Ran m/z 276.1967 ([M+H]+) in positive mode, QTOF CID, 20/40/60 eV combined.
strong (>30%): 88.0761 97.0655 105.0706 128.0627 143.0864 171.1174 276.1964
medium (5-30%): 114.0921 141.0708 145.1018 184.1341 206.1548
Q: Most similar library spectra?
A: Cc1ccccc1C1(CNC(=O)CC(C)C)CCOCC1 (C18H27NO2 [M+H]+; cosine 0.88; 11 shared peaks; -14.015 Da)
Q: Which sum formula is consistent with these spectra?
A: C17H25NO2
Q: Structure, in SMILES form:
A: Cc1ccccc1C1(CNC(=O)C(C)C)CCOCC1
Q: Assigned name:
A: 2-methyl-N-{[4-(2-methylphenyl)oxan-4-yl]methyl}propanamide
